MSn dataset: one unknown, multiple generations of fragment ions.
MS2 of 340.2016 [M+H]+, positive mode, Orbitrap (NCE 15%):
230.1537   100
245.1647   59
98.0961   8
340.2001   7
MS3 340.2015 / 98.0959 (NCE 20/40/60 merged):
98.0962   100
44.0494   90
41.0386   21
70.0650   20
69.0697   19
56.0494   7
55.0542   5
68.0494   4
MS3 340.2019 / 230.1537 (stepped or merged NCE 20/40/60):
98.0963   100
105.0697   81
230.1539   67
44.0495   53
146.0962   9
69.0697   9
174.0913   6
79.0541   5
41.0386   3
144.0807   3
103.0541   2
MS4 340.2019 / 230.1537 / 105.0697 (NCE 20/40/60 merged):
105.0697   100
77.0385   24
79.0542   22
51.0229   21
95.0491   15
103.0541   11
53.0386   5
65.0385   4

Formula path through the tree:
C20H26N3O2+, minus C14H14N2O2 gives C6H12N+
C20H26N3O2+, minus C5H6N2O gives C15H20NO+, minus C7H11NO gives C8H9+
{"formula": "C20H25N3O2", "smiles": "Cc1ccc(CC(=O)N2CCCC(COc3ncc(C)cn3)C2)cc1"}
